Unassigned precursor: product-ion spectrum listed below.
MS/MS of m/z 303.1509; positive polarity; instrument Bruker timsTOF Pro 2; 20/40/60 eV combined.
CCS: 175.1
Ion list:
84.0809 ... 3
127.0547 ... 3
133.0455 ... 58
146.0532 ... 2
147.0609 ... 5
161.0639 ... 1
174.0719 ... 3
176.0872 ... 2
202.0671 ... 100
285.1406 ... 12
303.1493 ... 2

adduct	[M+H]+
formula	C17H19FN2O2
smiles	Cn1c(C(=O)NCC2(CO)CC2)ccc1-c1ccc(F)cc1
